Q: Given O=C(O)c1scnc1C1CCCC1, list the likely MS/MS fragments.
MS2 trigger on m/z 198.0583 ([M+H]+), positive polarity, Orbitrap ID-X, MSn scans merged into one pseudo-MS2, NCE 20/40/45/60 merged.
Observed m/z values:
S [30-100%] at m/z 198.058.
M [5-30%] at m/z 58.995, 86.006, 91.054, 138.001.
W [0-5%] at m/z 70.995, 97.011, 98.006, 112.022, 114.001, 116.017, 141.996.
